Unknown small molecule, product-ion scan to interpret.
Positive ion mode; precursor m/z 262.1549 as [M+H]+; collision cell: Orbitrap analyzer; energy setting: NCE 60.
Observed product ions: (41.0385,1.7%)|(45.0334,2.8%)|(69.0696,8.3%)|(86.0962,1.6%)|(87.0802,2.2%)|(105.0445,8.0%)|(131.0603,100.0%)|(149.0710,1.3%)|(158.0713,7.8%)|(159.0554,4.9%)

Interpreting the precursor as [M+H]+ gives M = 262.1549 - 1.0073, i.e. 261.1476 Da.
Got 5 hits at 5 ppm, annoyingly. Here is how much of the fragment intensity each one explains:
C14H19N3O2 -0.4 ppm, 100%
C9H20ClN7 +2.9 ppm, 13%
C7H19N9S -3.0 ppm, 8%
C11H20FN3O3 -4.8 ppm, 12%
Assigning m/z 45.0334 as C2H5O+ works for C14H19N3O2; the same peak has no subformula in C9H20ClN7.
Top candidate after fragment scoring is C14H19N3O2 at -0.4 ppm with RDBE 7.
Fragment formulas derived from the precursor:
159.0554 C9H7N2O+, loss of C5H13NO
158.0713 C9H8N3+, loss of C5H12O2
131.0603 C8H7N2+, loss of C6H13NO2
69.0696 C5H9+, loss of C9H11N3O2
These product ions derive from c1ccn2cc(CC(=O)NC(C)(C)C(C)O)nc2c1, molecular formula C14H19N3O2.
